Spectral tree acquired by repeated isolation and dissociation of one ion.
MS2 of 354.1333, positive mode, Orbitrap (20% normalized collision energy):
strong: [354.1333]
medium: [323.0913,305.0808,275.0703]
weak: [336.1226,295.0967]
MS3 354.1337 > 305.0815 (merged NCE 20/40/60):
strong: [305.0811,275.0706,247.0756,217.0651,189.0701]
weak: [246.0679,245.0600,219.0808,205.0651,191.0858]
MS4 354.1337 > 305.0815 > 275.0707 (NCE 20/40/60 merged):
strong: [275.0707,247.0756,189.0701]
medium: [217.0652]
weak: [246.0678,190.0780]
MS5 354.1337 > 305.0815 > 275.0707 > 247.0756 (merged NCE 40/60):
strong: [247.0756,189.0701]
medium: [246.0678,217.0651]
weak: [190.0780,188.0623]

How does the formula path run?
C20H20NO5+ -(CH7NO)-> C19H13O4+ -(CH2O)-> C18H11O3+ -(CO)-> C17H11O2+
1. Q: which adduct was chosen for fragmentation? [M+H]+
2. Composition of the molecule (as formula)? C20H19NO5
3. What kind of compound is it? Alkaloids and derivatives > Benzophenanthridine alkaloids > Hexahydrobenzophenanthridine alkaloids
4. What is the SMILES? CN1Cc2c(ccc3c2OCO3)C2C(O)Cc3cc4c(cc3C21)OCO4
5. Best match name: Chelidonine
6. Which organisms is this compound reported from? Chelidonium majus, Stylophorum diphyllum, Sarcocapnos saetabensis, among others
